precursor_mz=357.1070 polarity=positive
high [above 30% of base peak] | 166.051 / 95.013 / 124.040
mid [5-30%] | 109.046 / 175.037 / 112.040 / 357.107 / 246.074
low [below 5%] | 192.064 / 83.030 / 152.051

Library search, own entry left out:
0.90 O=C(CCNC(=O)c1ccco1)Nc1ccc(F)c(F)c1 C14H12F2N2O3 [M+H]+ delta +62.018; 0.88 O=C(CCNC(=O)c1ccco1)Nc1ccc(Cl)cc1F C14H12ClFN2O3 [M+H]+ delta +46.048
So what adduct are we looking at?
[M+H]+
What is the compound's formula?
C16H15F3N2O4
What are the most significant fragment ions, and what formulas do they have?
246.074 C11H11F3NO2+; 192.064 C8H9F3NO+; 175.037 C8H6F3O+; 124.040 C6H6NO2+; 112.040 C5H6NO2+
Detected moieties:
amide; benzene ring; furan; trifluoromethyl
Deduced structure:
O=C(CCNC(=O)c1ccco1)NCc1ccccc1OC(F)(F)F
Instrument:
Bruker timsTOF Pro 2
CE:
20/40/60 eV combined
